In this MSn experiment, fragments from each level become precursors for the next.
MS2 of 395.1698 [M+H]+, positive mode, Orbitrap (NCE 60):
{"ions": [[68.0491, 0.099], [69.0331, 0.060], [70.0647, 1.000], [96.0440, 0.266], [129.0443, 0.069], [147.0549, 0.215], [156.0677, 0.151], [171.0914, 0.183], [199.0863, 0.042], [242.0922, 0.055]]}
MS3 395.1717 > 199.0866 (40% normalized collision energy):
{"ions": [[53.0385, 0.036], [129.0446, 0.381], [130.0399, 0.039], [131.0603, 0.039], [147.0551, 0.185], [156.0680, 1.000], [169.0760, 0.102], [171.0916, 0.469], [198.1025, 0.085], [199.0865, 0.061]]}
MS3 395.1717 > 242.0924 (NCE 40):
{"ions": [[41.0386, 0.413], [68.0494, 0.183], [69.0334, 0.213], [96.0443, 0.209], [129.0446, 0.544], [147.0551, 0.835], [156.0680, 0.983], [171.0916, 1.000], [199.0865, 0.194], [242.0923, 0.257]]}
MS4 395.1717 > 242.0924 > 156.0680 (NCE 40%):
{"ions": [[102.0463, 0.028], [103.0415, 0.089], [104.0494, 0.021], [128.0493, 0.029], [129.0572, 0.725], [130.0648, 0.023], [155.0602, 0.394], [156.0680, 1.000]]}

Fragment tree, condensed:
C21H23N4O4+ -(C9H12N2O3)-> C12H11N2O+
C21H23N4O4+ -(C8H11NO2)-> C13H12N3O2+ -(C3H4NO2)-> C10H8N2+
{"formula": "C21H22N4O4", "smiles": "COc1cccc(NC(=O)N2CCC(Oc3cnc4ccccc4n3)C2)c1OC"}
